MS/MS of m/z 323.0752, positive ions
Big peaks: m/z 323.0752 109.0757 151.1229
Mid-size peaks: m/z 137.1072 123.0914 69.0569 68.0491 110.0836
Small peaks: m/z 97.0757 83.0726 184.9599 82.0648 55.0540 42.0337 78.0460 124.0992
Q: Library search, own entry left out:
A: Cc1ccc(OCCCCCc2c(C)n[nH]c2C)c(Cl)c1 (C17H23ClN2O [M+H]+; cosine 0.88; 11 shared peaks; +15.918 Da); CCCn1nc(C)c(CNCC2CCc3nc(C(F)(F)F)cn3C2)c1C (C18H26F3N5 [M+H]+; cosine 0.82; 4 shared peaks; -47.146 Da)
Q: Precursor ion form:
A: [M+H]+
Q: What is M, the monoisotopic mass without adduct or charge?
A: 322.0681
Q: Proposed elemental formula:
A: C15H19BrN2O
Q: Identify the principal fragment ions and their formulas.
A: 151.1229 C9H15N2+; 137.1072 C8H13N2+; 109.0757 C6H9N2+
Q: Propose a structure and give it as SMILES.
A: Cc1n[nH]c(C)c1CCCCOc1ccc(Br)cc1
Q: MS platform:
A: Orbitrap ID-X
Q: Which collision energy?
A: stepped or merged NCE 20/30/45/60
